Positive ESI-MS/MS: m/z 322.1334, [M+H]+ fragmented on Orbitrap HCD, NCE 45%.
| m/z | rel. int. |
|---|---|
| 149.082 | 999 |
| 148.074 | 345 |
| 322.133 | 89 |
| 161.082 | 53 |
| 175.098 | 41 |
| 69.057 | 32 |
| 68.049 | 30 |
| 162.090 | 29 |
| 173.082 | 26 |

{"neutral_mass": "321.1259", "fragments": "175.098 C9H11N4+; 161.082 C8H9N4+; 149.082 C7H9N4+; 148.074 C7H8N4+; 69.057 C4H7N+", "formula": "C14H19N5O2S", "rdbe": "8", "smiles": "Cc1cc2c(N3CCN(S(=O)(=O)C4CC4)CC3)nccn2n1"}
